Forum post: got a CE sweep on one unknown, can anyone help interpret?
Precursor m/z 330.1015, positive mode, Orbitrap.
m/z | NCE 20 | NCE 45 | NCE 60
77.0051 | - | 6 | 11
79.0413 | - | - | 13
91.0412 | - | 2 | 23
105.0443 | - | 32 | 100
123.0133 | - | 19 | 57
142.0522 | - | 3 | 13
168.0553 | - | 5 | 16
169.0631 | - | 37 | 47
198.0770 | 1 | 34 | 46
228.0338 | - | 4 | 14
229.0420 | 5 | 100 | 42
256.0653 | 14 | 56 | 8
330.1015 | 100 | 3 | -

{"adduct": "[M+H]+", "fragments": "256.0653 C12H10N5S+, 228.0338 C10H6N5S+, 198.0770 C10H8N5+, 79.0413 C5H5N+, 77.0051 C2H5OS+", "formula": "C15H15N5O2S", "smiles": "CCOC(=O)C(C)Sc1ccc2nnc(-c3cccnc3)n2n1"}
